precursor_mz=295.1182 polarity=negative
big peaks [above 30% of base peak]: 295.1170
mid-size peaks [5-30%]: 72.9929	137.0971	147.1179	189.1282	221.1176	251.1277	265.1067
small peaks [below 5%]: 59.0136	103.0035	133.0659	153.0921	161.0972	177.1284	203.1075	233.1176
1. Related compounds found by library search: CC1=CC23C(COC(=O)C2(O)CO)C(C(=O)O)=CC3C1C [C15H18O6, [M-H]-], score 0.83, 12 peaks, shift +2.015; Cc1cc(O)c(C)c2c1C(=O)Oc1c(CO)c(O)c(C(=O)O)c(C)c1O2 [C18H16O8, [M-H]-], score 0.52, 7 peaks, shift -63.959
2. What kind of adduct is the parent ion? [M-H]-
3. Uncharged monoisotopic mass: 296.1260
4. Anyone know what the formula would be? C15H20O6
5. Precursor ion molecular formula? C15H19O6-
6. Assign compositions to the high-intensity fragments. 265.1067 C14H17O5-, 251.1277 C14H19O4-, 221.1176 C13H17O3-, 203.1075 C13H15O2-, 189.1282 C13H17O-, 147.1179 C11H15-, 137.0971 C9H13O-, 72.9929 C2HO3-
7. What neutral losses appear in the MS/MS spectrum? CH2O (formaldehyde) to 265.1067, CO2 (carbon dioxide) to 251.1277
8. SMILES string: CC1(C)CC2C=C(C(=O)O)C3COC(=O)C(O)(CO)C23C1
9. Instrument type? Orbitrap ID-X
10. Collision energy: merged NCE 20/45/60
